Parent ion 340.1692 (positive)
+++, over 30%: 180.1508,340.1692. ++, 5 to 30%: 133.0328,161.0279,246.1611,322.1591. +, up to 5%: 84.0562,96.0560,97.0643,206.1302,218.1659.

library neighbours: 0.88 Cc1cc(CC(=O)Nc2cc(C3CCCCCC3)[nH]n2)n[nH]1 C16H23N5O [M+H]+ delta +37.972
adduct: [M+H]+
candidate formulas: C16H25N3O3S (+0.8 ppm), C14H27FNO5P (+2.5 ppm), C13H23F2N3O5 (+4.0 ppm), C13H24ClF2N5O (-5.4 ppm); 41 CHNOPSFCl formulas within 10 ppm
formula: C16H25N3O3S
fragments: 322.1591 C16H24N3O2S+; 180.1508 C10H18N3+; 133.0328 C5H9O2S+
neutral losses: H2O (water) to 322.1591
groups: amide, sulfone, pyrazole
smiles: O=C(CC1CCS(=O)(=O)C1)Nc1cc(CC2CCCCC2)n[nH]1
instrument: Bruker timsTOF Pro 2
collision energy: stepped 20/40/60 eV
ccs: 188.3
